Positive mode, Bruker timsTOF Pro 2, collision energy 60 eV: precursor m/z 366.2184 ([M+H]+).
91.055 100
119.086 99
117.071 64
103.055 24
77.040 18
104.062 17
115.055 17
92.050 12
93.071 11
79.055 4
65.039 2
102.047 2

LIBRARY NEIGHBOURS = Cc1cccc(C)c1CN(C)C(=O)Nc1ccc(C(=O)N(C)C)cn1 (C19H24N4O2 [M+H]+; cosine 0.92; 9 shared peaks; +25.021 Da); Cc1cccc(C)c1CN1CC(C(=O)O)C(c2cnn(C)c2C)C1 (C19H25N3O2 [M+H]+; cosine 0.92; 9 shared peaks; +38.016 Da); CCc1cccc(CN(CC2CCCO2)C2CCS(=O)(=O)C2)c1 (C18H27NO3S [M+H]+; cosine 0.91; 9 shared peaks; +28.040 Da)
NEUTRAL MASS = 365.2103
FORMULA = C22H27N3O2
SMILES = CCc1ccccc1CN1CC2OCCN(C(=O)c3ncccc3C)C2C1
